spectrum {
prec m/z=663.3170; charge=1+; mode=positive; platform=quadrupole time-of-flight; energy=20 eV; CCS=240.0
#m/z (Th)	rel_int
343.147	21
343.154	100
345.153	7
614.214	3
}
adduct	[2M+Na]+
formula	C19H20N4O
